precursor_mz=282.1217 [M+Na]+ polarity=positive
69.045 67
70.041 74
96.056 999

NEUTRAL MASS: 259.1321
FORMULA: C14H17N3O2
FRAGMENTS: 96.056 C4H6N3+, 69.045 C3H5N2+
GROUPS: amide; benzene ring; pyrazole
NAME: 2-(3,4-dimethylphenoxy)-N-(3-methyl-1H-pyrazol-4-yl)acetamide
SMILES: Cc1ccc(OCC(=O)Nc2c[nH]nc2C)cc1C
INSTRUMENT: Bruker timsTOF Pro 2
COLLISION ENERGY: 60 eV
CCS: 177.5
